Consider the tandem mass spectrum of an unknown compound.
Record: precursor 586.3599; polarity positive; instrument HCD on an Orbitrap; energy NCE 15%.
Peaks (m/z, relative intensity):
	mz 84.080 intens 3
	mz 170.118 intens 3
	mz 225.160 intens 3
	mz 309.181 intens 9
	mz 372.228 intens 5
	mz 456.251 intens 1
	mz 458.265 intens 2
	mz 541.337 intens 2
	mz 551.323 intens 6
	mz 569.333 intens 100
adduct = [M+NH4]+
formula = C31H44N4O6
groups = lactam, ketone, benzene ring, piperidine, epoxide
smiles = C1CCCN2C(=O)C(CC(C)C)NC(=O)C(Cc3ccccc3)NC(=O)C(CCCCCC(=O)C3CO3)NC(=O)C12
